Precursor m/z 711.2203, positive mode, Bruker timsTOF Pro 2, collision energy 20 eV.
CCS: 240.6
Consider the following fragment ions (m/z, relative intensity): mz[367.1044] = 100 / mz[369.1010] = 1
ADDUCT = [2M+Na]+
NEUTRAL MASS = 344.1148
FORMULA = C16H16F4N2O2
RDBE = 8
